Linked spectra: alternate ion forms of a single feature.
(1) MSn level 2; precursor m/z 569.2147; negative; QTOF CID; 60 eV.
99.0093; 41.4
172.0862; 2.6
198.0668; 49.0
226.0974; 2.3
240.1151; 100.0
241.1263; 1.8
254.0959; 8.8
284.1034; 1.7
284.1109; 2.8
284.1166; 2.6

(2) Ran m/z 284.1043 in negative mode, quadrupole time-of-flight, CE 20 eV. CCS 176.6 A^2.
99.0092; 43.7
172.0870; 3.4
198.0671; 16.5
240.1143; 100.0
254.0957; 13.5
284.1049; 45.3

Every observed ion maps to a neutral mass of 285.1110 from 569.2147 as [2M-H]-, 285.1116 from 284.1043 as [M-H]-.
Formula: C15H15N3O3
Fragments: from the [2M-H]- precursor, 240.1151 C14H14N3O-, 198.0668 C11H8N3O-, 99.0093 C4H3O3-
Smiles: O=C(O)C1CC(=O)N(c2cccc(Cn3cccn3)c2)C1
